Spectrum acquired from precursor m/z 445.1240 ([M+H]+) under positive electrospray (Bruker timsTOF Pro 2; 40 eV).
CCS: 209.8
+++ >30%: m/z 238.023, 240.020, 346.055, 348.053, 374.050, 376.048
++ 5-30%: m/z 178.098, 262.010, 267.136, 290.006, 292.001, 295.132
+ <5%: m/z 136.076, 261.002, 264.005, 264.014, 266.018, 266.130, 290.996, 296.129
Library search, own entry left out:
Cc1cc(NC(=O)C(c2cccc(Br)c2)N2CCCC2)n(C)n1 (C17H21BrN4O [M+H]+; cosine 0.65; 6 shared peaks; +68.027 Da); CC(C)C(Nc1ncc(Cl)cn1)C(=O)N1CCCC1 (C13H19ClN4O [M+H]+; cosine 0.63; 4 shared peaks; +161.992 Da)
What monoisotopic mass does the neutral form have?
444.1161
From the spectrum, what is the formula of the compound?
C21H25BrN4O2
Parent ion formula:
C21H26BrN4O2+
Annotated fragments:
374.050 C17H17BrN3O2+; 346.055 C16H17BrN3O+; 295.132 C17H17N3O2+; 290.006 C13H11BrN2O+; 266.130 C16H16N3O+; 262.010 C12H11BrN2+; 238.023 C11H13BrN+; 178.098 C9H12N3O+
Can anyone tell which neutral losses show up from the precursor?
C4H9N (pyrrolidine) to 374.050
Present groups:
amide, tertiary amine, benzene ring, pyridine, morpholine, pyrrolidine, aryl bromide
Putative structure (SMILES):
O=C(Nc1ccc(N2CCOCC2)cn1)C(c1ccc(Br)cc1)N1CCCC1
Any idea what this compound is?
2-(4-bromophenyl)-N-[5-(morpholin-4-yl)pyridin-2-yl]-2-(pyrrolidin-1-yl)acetamide
